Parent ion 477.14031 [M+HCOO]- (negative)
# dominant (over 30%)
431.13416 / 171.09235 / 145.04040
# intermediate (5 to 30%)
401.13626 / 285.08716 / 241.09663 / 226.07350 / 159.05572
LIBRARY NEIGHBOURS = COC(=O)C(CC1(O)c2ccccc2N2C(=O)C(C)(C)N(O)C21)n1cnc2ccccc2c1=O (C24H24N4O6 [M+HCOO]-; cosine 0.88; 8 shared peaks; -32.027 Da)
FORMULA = C23H20N4O5
CLASS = Amino acids, peptides, and analogues
SMILES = CC1(C)C(=O)N2c3ccccc3C3(CC(n4cnc5ccccc5c4=O)C(=O)O3)C2N1O
NAME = Tryptoquivaline G
REPORTED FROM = Aspergillus fumigatus
INSTRUMENT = Orbitrap ID-X
COLLISION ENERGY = NCE 20%
